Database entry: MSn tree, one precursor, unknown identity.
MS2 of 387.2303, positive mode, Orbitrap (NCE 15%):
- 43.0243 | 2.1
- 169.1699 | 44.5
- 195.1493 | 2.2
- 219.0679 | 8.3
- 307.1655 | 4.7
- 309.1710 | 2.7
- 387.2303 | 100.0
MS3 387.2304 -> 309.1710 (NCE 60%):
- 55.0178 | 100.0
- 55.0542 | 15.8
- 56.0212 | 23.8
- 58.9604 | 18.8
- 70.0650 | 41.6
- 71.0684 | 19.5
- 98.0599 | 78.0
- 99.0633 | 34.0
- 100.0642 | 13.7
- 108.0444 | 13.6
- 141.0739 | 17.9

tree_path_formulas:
C20H28FN6O+ -(C2H7FN2)-> C18H21N4O+
adduct: [M+H]+
formula: C20H27FN6O
smiles: CN1CCC(C2CCN(C(=O)NCc3nc(-c4ccc(F)cc4)n[nH]3)C2)CC1
